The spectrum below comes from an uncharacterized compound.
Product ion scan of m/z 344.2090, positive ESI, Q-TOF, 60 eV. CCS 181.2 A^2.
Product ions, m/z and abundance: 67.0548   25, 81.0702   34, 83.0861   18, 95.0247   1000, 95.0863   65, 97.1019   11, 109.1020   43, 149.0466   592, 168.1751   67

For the [M+H]+ case the neutral comes to 344.2090 - 1.0073 = 343.2017 Da.
Mass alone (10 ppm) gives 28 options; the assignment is C18H25N5O2, error +2.6 ppm, RDBE 9.
Fragments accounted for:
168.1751 C11H22N+, loss of C7H4N4O2
149.0466 C6H5N4O+, loss of C12H21NO
109.1020 C8H13+, loss of C10H13N5O2
95.0863 C7H11+, loss of C11H15N5O2
81.0702 C6H9+, loss of C12H17N5O2
The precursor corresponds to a C18H25N5O2 species with structure O=C(Cn1ncn2nccc2c1=O)N1CCCC2(CCCCCC2)C1.
